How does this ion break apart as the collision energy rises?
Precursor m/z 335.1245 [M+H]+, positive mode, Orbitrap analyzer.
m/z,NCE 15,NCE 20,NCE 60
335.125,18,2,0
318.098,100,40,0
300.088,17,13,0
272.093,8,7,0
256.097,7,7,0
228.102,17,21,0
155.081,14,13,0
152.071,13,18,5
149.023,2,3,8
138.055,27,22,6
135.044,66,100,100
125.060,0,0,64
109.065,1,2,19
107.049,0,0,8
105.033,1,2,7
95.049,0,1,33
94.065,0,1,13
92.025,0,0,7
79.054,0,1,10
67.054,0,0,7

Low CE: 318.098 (C16H16NO6+) most intense. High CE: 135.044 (C8H7O2+) most intense.
- Major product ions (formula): 318.098 C16H16NO6+; 300.088 C16H14NO5+; 228.102 C14H14NO2+; 155.081 C7H11N2O2+; 152.071 C8H10NO2+; 138.055 C7H8NO2+; 135.044 C8H7O2+; 125.060 C7H9O2+
- Elemental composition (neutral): C16H18N2O6
- What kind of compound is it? Carboxylic acids and derivatives / Amino acids, peptides, and analogues
- Candidate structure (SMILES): COc1cccc(C(=O)NC2CC(N)(C(=O)O)C3C(C(=O)O)C23)c1
- Identify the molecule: (1S,2S,4S,5R,6S)-2-amino-4-((3-methoxybenzene-1-carbonyl)amino)bicyclo(3.1.0)hexane-2,6-dicarboxylic acid
